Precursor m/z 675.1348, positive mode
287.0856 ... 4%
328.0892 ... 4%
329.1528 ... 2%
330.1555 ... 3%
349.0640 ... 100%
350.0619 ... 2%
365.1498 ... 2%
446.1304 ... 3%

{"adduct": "[2M+Na]+", "formula": "C14H15FN2O4S", "instrument": "Bruker timsTOF Pro 2", "collision_energy": "20/40 eV combined", "ccs": "256.1"}
